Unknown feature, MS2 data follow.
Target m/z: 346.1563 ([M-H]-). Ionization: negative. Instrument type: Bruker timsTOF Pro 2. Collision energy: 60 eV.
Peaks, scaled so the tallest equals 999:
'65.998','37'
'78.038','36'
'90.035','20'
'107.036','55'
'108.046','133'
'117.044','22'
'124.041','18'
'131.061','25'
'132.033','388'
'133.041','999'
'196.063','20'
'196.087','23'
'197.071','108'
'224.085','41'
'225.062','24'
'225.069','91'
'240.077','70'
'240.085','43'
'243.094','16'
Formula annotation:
C21H21N3O2
SMILES:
Cc1ccccc1CNc1ccccc1NC(=O)c1c[nH]c(=O)cc1C
Name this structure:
4-methyl-N-(2-{[(2-methylphenyl)methyl]amino}phenyl)-6-oxo-1,6-dihydropyridine-3-carboxamide
